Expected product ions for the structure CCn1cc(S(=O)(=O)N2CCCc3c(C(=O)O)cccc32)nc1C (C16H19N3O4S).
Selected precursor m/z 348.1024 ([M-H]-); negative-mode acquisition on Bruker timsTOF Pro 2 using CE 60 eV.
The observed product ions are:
x = 80.037 | ab = 0.08 / x = 80.040 | ab = 0.07 / x = 81.043 | ab = 0.05 / x = 95.021 | ab = 0.06 / x = 95.024 | ab = 0.15 / x = 96.032 | ab = 0.50 / x = 109.076 | ab = 0.59 / x = 130.066 | ab = 0.14 / x = 131.074 | ab = 1.00 / x = 139.025 | ab = 0.05 / x = 143.998 | ab = 0.08 / x = 173.036 | ab = 0.11
